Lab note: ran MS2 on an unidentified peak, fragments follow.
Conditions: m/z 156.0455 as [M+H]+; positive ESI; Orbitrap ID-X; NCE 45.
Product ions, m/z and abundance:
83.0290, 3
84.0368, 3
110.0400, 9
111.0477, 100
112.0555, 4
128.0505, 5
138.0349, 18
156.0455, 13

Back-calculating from [M+H]+, 156.0455 - 1.0073 yields a neutral mass of 155.0382 Da.
Which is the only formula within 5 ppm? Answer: C7H6FNO2 (-0.2 ppm, RDBE 5).
Fragment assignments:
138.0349 C7H5FNO+, loss of water (H2O)
128.0505 C6H7FNO+, loss of carbon monoxide (CO)
112.0555 C6H7FN+, loss of carbon dioxide (CO2)
111.0477 C6H6FN+, loss of CHO2
110.0400 C6H5FN+, loss of formic acid (or H2O + CO) (CH2O2)
Substructures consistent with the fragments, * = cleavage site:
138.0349 *C(=O)Cc1cncc(F)c1
112.0555 *Cc1cncc(F)c1
111.0477 *Cc1cncc(F)c1
110.0400 *Cc1cncc(F)c1
Candidate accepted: O=C(O)Cc1cncc(F)c1, C7H6FNO2.
